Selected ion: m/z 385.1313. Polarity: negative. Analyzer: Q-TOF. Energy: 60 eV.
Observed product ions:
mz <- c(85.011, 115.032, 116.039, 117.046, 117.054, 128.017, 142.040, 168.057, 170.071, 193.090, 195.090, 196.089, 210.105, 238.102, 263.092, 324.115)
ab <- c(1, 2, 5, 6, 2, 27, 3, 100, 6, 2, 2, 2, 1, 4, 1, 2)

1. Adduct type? [M-H]-
2. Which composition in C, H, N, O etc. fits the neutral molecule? C22H18N4O3
3. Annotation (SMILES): O=C(O)C1CCC(c2nc3ccccc3c3nc(=O)c(-c4ccccc4)nn23)C1
